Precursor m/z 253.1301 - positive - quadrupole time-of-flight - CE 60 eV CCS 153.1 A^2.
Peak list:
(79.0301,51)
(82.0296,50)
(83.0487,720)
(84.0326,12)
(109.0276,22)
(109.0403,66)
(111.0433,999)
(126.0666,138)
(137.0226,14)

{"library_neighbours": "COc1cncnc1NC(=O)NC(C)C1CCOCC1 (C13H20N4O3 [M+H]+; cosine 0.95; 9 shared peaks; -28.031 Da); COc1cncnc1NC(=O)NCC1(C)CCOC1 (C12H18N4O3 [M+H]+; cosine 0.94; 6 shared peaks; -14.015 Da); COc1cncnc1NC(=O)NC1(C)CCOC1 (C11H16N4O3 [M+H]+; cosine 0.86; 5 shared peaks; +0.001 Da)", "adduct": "[M+H]+", "formula": "C11H16N4O3", "fragments": "126.0666 C5H8N3O+, 111.0433 C6H7O2+, 109.0403 C5H5N2O+, 83.0487 C5H7O+, 82.0296 C4H4NO+, 79.0301 C4H3N2+", "groups": "methoxy; urea; pyrimidine", "smiles": "COc1cncnc1NC(=O)NCC1CCCO1"}
